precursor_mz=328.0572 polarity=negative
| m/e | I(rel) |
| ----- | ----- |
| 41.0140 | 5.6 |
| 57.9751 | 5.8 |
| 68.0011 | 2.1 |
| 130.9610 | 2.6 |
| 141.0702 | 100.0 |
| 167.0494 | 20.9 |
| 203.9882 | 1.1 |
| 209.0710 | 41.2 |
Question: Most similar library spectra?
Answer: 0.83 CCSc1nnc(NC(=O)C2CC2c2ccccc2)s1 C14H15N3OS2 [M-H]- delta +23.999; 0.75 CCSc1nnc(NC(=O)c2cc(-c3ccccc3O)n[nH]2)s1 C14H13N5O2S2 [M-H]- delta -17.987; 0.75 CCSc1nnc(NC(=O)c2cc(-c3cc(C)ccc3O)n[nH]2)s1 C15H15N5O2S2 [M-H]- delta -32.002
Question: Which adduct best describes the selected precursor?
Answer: [M-H]-
Question: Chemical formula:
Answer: C16H15N3OS2
Question: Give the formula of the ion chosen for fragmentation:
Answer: C16H14N3OS2-
Question: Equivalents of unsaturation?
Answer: 11
Question: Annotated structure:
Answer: CCSc1nnc(NC(=O)Cc2cccc3ccccc23)s1
Question: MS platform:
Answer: Orbitrap ID-X
Question: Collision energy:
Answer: 60% (normalized)
